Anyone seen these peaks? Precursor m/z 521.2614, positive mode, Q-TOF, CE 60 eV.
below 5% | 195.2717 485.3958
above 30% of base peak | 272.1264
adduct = [2M+Na]+
formula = C14H19NO3
fragments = 272.1264 C14H19NNaO3+
